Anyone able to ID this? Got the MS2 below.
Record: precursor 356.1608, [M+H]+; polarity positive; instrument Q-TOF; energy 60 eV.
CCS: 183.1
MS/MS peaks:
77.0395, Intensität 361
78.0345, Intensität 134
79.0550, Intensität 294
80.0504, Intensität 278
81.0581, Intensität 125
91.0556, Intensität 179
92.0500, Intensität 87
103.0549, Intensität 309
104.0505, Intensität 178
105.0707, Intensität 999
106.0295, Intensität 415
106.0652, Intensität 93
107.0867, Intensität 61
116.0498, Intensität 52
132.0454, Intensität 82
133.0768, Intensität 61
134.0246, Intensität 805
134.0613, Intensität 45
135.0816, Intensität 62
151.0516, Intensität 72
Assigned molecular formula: C19H21N3O4. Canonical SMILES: C(N)(=O)c1ncoc1C1C2CC1N(C(=O)COc1ccc(C)c(C)c1)C2. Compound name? 5-{2-[2-(3,4-dimethylphenoxy)acetyl]-2-azabicyclo[2.1.1]hexan-5-yl}-1,3-oxazole-4-carboxamide.
